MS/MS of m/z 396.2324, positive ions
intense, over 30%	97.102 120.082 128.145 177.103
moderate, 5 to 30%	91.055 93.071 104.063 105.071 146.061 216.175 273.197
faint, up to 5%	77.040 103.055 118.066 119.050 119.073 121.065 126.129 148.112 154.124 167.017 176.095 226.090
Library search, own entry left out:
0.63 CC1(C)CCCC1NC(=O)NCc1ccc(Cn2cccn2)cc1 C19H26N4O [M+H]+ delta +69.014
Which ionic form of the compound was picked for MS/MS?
[M+H]+
What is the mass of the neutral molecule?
395.2243
Possible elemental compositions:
C13H33N9OS2 (+0.4 ppm), C20H33N3O3S (+2.2 ppm), C20H33F4NS (-4.7 ppm), C20H30FN3O4 (+7.8 ppm); 47 CHNOPSFCl formulas within 10 ppm
State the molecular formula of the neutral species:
C20H33N3O3S
Main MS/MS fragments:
177.103 C10H13N2O+; 146.061 C9H8NO+; 128.145 C8H18N+; 120.082 C8H10N+; 105.071 C8H9+; 104.063 C8H8+; 97.102 C7H13+; 93.071 C7H9+
Marker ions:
91.055 = benzyl/tropylium
Groups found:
sulfonamide; urea; benzene ring
Elucidated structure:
c1cc(CS(=O)(=O)NC(C)C)ccc1CNC(=O)N(C)C1CCC(C)CC1
Which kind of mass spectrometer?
Bruker timsTOF Pro 2
CE:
40 eV
Collision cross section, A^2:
204.0
